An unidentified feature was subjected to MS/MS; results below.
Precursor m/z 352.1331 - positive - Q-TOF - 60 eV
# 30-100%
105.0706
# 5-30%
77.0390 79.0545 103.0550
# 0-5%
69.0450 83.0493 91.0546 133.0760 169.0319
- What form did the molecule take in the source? [M+H]+
- Computed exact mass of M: 351.1253
- Precursor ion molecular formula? C16H22N3O4S+
- Which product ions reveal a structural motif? 77.0390 = phenyl
- Best-fit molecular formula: C16H21N3O4S
- From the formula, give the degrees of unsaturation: 8
- Structural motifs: sulfonamide, benzene ring
- Inferred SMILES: Cc1noc(C2OCCC2CNS(=O)(=O)c2ccc(C)c(C)c2)n1
- Compound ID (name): 3,4-dimethyl-N-{[(2S,3S)-2-(3-methyl-1,2,4-oxadiazol-5-yl)oxolan-3-yl]methyl}benzene-1-sulfonamide
